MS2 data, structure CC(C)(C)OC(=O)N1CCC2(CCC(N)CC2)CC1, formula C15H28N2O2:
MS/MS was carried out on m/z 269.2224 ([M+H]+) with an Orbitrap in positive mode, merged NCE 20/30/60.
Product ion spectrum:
196.1331 1.00 C11H18NO2+
213.1598 0.71 C11H21N2O2+
152.1432 0.32 C10H18N+
57.0697 0.29 C4H9+
269.2225 0.23 C15H29N2O2+
44.0494 0.11 C2H6N+
81.0696 0.08 C6H9+
67.0540 0.07 C5H7+
88.0391 0.06 C3H6NO2+
93.0697 0.05 C7H9+
70.0649 0.05 C4H8N+
56.0493 0.05 C3H6N+
109.1010 0.05 C8H13+
79.0540 0.04 C6H7+
107.0853 0.04 C8H11+
74.0234 0.03 C2H4NO2+
123.1167 0.03 C9H15+
135.1167 0.02 C10H15+
